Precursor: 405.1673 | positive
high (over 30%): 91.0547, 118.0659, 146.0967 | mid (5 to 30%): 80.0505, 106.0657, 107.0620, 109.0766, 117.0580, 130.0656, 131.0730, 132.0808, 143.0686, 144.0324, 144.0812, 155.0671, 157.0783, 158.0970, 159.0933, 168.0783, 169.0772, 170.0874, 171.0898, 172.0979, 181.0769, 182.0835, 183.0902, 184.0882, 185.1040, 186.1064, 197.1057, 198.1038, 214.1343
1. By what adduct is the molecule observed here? [M+H]+
2. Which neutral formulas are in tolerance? C21H20N6O3 (+0.8 ppm), C12H29ClN6O5S (-2.1 ppm), C14H25FN8OS2 (+5.8 ppm); 145 CHNOPSFCl formulas within 10 ppm
3. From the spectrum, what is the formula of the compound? C21H20N6O3
4. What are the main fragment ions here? 198.1038 C12H12N3+, 184.0882 C11H10N3+, 159.0933 C10H11N2+, 157.0783 C10H9N2+, 109.0766 C6H9N2+, 107.0620 C6H7N2+, 91.0547 C7H7+, 80.0505 C5H6N+
5. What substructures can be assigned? nitro; benzene ring; pyrazole
6. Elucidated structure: CCc1c(NCc2nc(-c3ccc([N+](=O)[O-])cc3)no2)cnn1-c1ccccc1C
7. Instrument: Bruker timsTOF Pro 2
8. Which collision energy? 60 eV
9. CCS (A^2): 203.6
